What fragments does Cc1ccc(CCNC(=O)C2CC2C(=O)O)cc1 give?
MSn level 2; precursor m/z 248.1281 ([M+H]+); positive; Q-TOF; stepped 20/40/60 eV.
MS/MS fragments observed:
77.039 (67)[C6H5+]  78.046 (22)[C6H6+]  91.055 (288)[C7H7+]  93.070 (27)[C7H9+]  103.055 (74)[C8H7+]  104.063 (50)[C8H8+]  113.024 (67)[C5H5O3+]  115.055 (45)[C9H7+]  117.071 (147)[C9H9+]  119.086 (999)[C9H11+]
136.113 (26)[C9H14N+]  230.118 (305)[C14H16NO2+]
Collision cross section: 159.1
